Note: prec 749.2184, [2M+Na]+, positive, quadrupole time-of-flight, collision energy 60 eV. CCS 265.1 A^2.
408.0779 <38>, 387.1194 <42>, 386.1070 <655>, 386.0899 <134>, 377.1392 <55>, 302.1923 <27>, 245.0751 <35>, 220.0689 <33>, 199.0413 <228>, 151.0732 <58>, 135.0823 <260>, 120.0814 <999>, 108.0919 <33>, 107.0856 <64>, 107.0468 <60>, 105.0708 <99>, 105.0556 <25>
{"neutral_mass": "363.1140", "formula": "C18H21NO5S", "fragments": "199.0413 C9H11O3S+; 120.0814 C8H10N+; 105.0708 C8H9+", "diagnostic_ions": "120.0814 = phenylalanine immonium", "groups": "carboxylic acid; methoxy; sulfonamide; benzene ring", "name": "(2S)-2-(4-methoxy-2,3-dimethylbenzenesulfonamido)-3-phenylpropanoic acid", "smiles": "COc1ccc(S(=O)(=O)NC(Cc2ccccc2)C(=O)O)c(C)c1C"}
